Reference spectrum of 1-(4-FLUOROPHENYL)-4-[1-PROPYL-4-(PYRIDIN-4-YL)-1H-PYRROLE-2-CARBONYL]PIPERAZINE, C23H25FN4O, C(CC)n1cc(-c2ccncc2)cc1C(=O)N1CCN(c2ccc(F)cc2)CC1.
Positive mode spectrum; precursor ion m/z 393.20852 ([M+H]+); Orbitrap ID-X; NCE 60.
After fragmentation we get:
| Peak m/z | Abund |
| :-: | :-: |
| 138.07136 | 2 |
| 143.06030 | 8 |
| 144.06784 | 3 |
| 157.07599 | 6 |
| 158.08365 | 7 |
| 171.05528 | 100 |
| 181.11337 | 3 |
| 185.10739 | 9 |
| 187.12294 | 8 |
| 213.10228 | 38 |
| 242.12860 | 2 |
| 254.12871 | 3 |
| 256.14426 | 2 |
| 393.20816 | 32 |
